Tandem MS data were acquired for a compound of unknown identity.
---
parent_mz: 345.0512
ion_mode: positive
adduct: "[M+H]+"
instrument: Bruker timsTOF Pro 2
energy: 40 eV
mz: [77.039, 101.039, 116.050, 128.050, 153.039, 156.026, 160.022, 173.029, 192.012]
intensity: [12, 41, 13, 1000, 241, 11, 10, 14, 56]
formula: C17H10F2N2O2S
smiles: C#Cc1cc(F)c(NS(=O)(=O)c2cccc3cccnc23)c(F)c1
name: N-(4-ethynyl-2,6-difluorophenyl)quinoline-8-sulfonamide
